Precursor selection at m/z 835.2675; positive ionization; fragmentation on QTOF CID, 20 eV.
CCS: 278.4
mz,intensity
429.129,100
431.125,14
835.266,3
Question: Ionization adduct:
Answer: [2M+Na]+
Question: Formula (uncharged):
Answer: C20H26N2O3S2
